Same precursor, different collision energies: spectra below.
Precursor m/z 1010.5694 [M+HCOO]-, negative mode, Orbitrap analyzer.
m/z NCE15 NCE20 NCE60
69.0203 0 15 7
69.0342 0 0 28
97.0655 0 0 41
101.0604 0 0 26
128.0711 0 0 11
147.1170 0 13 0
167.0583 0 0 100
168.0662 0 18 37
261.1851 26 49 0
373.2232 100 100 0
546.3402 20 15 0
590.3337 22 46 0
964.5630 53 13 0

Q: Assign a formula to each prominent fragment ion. 964.5630 C52H78N5O12-; 69.0203 CHN4-
Deduce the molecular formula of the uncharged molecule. C52H79N5O12
Structure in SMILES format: COC1CC2CCC(C)C(O)(O2)C(=O)C(=O)N2CCCCC2C(=O)OC(C(C)CC2CCC(n3ncnn3)C(OC)C2)CC(=O)C(C)C=C(C)C(O)C(OC)C(=O)C(C)CC(C)C=CC=CC=C1C
Common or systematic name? 42-(2-Tetrazolyl)rapamycin
